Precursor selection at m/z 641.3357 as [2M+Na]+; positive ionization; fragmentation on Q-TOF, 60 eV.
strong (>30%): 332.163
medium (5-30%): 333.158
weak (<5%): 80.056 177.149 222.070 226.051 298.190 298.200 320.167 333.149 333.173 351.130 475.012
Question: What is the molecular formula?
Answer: C20H23NO2
Question: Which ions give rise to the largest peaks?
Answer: 332.163 C20H23NNaO2+
